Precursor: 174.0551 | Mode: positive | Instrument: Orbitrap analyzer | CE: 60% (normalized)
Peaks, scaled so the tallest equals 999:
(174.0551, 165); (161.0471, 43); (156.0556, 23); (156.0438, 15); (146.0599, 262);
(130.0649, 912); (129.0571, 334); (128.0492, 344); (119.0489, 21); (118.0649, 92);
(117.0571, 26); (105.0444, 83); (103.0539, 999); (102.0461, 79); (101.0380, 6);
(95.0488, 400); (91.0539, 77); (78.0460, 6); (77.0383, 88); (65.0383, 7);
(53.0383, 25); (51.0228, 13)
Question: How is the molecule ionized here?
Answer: [M+H]+
Question: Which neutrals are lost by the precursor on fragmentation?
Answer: CO (carbon monoxide) to 146.0599; CO2 (carbon dioxide) to 130.0649; CH2O2 (formic acid (or H2O + CO)) to 128.0492
Question: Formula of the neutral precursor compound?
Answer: C10H7NO2
Question: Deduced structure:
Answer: c1cc(C(=O)O)cc2ccncc12
Question: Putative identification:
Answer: Isoquinoline-6-carboxylic acid
